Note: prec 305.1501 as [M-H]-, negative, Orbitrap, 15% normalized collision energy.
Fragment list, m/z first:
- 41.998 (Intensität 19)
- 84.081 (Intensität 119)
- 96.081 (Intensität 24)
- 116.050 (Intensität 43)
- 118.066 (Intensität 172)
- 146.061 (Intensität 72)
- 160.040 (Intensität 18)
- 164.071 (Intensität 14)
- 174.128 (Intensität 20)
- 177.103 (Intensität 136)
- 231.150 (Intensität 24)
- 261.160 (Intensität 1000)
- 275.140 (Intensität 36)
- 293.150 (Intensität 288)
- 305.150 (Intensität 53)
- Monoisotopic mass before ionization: 306.1580
- Formula, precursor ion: C16H21N2O4-
- m/z 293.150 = C15H21N2O4-
- Losses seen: CO2 (carbon dioxide) to 261.160
- Provide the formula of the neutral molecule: C16H22N2O4
- Structural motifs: carboxylic acid; urea; benzene ring
- Annotation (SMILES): Cc1cccc(C(NC(=O)N(C)C2CCOCC2)C(=O)O)c1
